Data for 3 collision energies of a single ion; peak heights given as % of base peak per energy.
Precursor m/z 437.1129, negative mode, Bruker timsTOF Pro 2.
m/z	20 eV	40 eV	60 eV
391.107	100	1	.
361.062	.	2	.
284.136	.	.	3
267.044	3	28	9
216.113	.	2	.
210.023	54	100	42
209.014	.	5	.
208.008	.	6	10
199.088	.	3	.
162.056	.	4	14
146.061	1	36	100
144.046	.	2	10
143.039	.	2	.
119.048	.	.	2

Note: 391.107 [C17H19N4O5S-] is the top peak at low CE, replaced by 146.061 [C9H8NO-] once the energy is high.
- PRECURSOR_TYPE: [M+HCOO]-
- Peak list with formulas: 391.107 C17H19N4O5S-; 267.044 C11H11N2O4S-; 210.023 C9H8NO3S-; 208.008 C9H6NO3S-; 146.061 C9H8NO-; 144.046 C9H6NO-
- Best-fit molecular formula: C17H20N4O5S
- Give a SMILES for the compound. CCc1noc(C2CC(O)CN2S(=O)(=O)c2ccc3c(c2)C(=O)NCC3)n1
